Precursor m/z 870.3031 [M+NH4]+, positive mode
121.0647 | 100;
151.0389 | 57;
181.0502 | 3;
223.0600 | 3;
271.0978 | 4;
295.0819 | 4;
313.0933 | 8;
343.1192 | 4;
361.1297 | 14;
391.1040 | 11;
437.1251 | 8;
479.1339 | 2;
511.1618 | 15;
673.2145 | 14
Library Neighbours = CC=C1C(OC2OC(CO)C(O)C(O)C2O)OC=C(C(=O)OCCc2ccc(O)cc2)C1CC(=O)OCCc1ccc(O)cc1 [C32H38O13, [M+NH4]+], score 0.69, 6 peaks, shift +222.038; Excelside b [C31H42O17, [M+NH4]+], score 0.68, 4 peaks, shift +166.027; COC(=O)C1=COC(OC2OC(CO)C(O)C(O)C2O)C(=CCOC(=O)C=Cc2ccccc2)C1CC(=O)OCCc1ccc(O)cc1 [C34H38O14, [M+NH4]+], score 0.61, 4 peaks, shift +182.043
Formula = C39H48O21
Precursor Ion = C39H52NO21+
Fragments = 511.1618 C27H27O10+; 151.0389 C8H7O3+; 121.0647 C8H9O+
Rdbe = 16
Groups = ester, phenol, alcohol, methoxy, glycoside, benzene ring
Smiles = COC(=O)C1=COC(OC2OC(CO)C(O)C(O)C2O)C(=CCOC(=O)c2ccc(OC3OC(CO)C(O)C(O)C3O)c(OC)c2)C1CC(=O)OCCc1ccc(O)cc1
Instrument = Orbitrap ID-X
Collision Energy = 15% (normalized)
